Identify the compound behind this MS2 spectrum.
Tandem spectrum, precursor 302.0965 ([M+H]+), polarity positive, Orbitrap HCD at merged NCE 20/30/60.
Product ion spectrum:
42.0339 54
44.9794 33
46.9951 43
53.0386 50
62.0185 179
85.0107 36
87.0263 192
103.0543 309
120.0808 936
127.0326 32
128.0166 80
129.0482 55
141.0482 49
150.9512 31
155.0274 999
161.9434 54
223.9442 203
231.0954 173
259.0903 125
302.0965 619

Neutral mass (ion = [M+H]+): 302.0965 - 1.0073 = 301.0892 Da.
Candidate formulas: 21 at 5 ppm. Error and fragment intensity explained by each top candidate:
C12H16FN3O3S -1.4 ppm, 84%
C15H15N3O2S +2.4 ppm, 92%
C14H17ClFNO3 +3.7 ppm, 75%
The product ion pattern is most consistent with C15H15N3O2S (mass error +2.4 ppm, RDBE 10).
Annotated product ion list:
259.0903 C14H15N2OS+, loss of isocyanic acid (CHNO)
231.0954 C13H15N2S+, loss of C2HNO2
155.0274 C6H7N2OS+, loss of C9H9NO
129.0482 C5H9N2S+, loss of C10H7NO2
120.0808 C8H10N+, loss of C7H6N2O2S
103.0543 C8H7+, loss of C7H9N3O2S
42.0339 C2H4N+, loss of C13H12N2O2S
Substructures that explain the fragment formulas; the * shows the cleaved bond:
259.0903 *N(C(=O)C(*)(C)c1ccccc1)c1nc(C)c(C)s1
129.0482 *N(*)c1nc(C)c(C)s1
120.0808 *NC(*)(C)c1ccccc1
103.0543 *C(*)(C)c1ccccc1
The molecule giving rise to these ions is Cc1nc(N2C(=O)NC(C)(c3ccccc3)C2=O)sc1C (C15H15N3O2S).
